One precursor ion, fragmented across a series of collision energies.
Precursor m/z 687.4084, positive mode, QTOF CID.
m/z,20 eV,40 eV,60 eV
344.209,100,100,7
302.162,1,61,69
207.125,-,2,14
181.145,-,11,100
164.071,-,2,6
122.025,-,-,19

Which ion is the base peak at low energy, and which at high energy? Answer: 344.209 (C18H26N5O2+) and 181.145 (C9H17N4+), respectively.
Which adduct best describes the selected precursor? [2M+H]+
What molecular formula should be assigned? C18H25N5O2
Molecular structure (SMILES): CCn1cnnc1C1CCN(C(=O)c2ccc(OC(C)C)nc2)CC1
